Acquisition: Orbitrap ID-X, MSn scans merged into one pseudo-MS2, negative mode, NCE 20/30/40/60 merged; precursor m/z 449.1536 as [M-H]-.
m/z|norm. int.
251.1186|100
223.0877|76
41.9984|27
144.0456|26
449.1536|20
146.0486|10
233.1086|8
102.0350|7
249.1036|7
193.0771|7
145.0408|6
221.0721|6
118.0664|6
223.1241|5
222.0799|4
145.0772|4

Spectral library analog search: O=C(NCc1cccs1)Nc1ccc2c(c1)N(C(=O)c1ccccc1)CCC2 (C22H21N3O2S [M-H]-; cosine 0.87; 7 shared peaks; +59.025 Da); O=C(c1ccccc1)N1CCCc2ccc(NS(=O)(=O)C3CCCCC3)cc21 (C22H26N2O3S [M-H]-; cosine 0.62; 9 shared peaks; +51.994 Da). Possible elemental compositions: C17H22N8O7 (-0.6 ppm), C16H30Cl2F2N4O4 (-0.8 ppm), C25H26N2O4S (-1.0 ppm), C17H31Cl2F3N4S (+2.3 ppm); 128 CHNOPSFCl formulas within 5 ppm. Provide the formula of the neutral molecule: C25H26N2O4S. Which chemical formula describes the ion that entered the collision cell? C25H25N2O4S-. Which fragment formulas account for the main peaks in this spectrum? 251.1186 C16H15N2O-; 233.1086 C16H13N2-; 223.0877 C14H11N2O-; 144.0456 C9H6NO-; 41.9984 CNO-. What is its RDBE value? 14. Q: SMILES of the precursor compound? COc1ccc(CCS(=O)(=O)Nc2ccc3c(c2)N(C(=O)c2ccccc2)CCC3)cc1.
